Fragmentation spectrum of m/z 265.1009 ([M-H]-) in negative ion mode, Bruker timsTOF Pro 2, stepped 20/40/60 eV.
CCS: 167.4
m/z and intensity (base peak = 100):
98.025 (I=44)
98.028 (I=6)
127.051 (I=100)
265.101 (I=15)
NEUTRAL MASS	266.1089
CANDIDATE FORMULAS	C13H18N2O2S (-2.7 ppm), C11H17F3N2S (+6.5 ppm), C10H16F6O (-8.9 ppm), C18H15FO (-9.5 ppm); 23 CHNOPSFCl formulas within 10 ppm
FORMULA	C13H18N2O2S
GROUPS	amide; lactam; thiophene
SMILES	C(C)(NC(=O)C1CNC(=O)C1)c1cc(C)sc1C
